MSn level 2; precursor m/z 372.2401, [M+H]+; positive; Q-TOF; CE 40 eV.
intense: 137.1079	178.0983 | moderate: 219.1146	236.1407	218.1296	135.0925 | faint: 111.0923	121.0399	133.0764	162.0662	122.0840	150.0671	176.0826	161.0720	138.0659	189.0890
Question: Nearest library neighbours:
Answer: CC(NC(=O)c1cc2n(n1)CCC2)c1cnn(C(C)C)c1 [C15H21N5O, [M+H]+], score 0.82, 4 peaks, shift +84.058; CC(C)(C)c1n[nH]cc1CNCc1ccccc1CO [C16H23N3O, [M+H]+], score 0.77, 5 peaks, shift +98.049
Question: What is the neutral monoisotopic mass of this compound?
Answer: 371.2321
Question: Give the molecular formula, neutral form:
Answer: C20H29N5O2
Question: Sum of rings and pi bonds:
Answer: 9
Question: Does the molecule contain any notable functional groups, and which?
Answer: amide, pyridine, morpholine, pyrazole
Question: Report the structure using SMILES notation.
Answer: Cn1nc(C)c(C(C)NC(=O)c2ccc(N3CC(C)OC(C)C3)nc2)c1C
Question: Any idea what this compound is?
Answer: 6-(2,6-dimethylmorpholin-4-yl)-N-[1-(1,3,5-trimethyl-1H-pyrazol-4-yl)ethyl]pyridine-3-carboxamide
